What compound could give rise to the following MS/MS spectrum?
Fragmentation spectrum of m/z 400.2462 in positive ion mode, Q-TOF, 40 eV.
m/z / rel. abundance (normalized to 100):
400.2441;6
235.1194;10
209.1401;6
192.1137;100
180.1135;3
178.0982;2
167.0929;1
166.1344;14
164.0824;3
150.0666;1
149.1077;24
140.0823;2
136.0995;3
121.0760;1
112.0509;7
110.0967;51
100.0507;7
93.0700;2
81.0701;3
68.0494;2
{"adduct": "[M+H]+", "formula": "C20H29N7O2", "smiles": "C1CC(C2CC2)C(c2n[nH]c(=O)n2C)N1C(=O)NCCc1ccc(N(C)C)nc1"}
